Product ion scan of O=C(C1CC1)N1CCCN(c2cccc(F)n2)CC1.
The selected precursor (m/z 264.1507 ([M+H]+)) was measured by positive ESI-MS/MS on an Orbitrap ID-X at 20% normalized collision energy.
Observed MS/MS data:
strong (>30%): 196.124 264.151
medium (5-30%): 69.033 126.091
weak (<5%): 58.065 153.082 194.109
